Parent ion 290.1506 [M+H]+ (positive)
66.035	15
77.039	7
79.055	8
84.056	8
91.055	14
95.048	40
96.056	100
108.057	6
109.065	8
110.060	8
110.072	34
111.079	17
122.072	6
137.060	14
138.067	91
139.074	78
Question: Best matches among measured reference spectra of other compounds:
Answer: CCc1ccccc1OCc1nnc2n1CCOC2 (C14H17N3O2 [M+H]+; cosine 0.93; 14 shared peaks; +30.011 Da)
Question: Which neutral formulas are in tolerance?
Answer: C15H19N3O3 (+2.4 ppm), C13H21F2N3S (+3.1 ppm), C11H23F3NO2P (+5.1 ppm), C10H20ClN7O (+5.3 ppm), C15H19F4N (-7.1 ppm); 19 CHNOPSFCl formulas within 10 ppm
Question: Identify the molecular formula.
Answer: C15H19N3O3
Question: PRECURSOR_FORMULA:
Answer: C15H20N3O3+
Question: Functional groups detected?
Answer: methoxy, benzene ring
Question: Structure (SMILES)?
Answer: COc1cc(C)c(OCc2nnc3n2CCOC3)c(C)c1
Question: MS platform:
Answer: Bruker timsTOF Pro 2
Question: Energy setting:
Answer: 60 eV
Question: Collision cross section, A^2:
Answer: 170.4
